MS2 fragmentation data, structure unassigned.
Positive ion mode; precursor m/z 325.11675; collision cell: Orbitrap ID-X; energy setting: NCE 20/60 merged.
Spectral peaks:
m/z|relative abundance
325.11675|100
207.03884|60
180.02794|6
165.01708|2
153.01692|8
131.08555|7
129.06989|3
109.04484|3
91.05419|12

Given [M+H]+, one obtains M = 325.11675 - 1.0073 = 324.1095 Da.
formula_candidates=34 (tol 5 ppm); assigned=C19H17FN2S; error=-0.5 ppm; rdbe=12
Fragment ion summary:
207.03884 C10H8FN2S+, loss of C9H10
180.02794 C9H7FNS+, loss of C10H11N
131.08555 C10H11+, loss of C9H7FN2S
109.04484 C7H6F+, loss of C12H12N2S; fluorobenzyl
91.05419 C7H7+, loss of C12H11FN2S; benzyl/tropylium
Substructure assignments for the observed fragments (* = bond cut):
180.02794 *c1nc(-c2ccc(F)cc2)cs1
131.08555 *CCC(C*)c1ccccc1
91.05419 *C(*)c1ccccc1
The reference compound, c1ccccc1C1CCN(c2nc(-c3ccc(F)cc3)cs2)C1, has the formula C19H17FN2S.
